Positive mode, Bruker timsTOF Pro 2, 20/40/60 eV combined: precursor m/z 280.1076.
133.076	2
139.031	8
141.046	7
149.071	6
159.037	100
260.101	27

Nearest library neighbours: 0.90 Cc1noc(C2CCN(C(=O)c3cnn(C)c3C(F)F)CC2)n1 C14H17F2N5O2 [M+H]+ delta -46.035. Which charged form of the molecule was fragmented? [M+H]+. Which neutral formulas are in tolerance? C11H14ClN7 (+1.4 ppm), C11H13F4N3O (+3.0 ppm), C10H18ClF4NO (-3.5 ppm), C10H18ClN3O4 (+6.2 ppm); 26 CHNOPSFCl formulas within 10 ppm. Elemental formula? C11H13F4N3O. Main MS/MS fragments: 260.101 C11H13F3N3O+; 159.037 C6H5F2N2O+; 149.071 C8H9N2O+; 141.046 C6H6FN2O+; 139.031 C6H4FN2O+. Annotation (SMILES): Cn1ncc(C(=O)N(CC(F)F)C2CC2)c1C(F)F. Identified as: N-cyclopropyl-N-(2,2-difluoroethyl)-5-(difluoromethyl)-1-methyl-1H-pyrazole-4-carboxamide.
